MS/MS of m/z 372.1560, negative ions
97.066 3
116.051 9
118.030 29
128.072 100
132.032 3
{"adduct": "[M-H]-", "neutral_mass": "373.1638", "formula": "C19H23N3O5", "fragments": "128.072 C6H10NO2-, 118.030 C7H4NO-", "smiles": "COc1ccc(-c2noc(CCCC(=O)N3CCCC(C(=O)O)C3)n2)cc1", "instrument": "Bruker timsTOF Pro 2", "collision_energy": "60 eV", "ccs": "199.7"}
